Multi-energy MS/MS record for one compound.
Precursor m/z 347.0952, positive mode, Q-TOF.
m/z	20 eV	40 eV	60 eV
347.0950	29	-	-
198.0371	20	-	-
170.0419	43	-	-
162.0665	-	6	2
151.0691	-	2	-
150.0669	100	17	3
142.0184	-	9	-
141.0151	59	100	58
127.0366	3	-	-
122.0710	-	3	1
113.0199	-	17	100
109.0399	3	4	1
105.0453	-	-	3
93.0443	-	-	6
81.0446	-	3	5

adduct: [M+H]+
fragments: 198.0371 C9H6F2NO2+, 170.0419 C8H6F2NO+, 141.0151 C7H3F2O+, 113.0199 C6H3F2+
formula: C16H12F2N4O3
smiles: Cc1noc2ncc(NC(=O)CNC(=O)c3cc(F)cc(F)c3)cc12
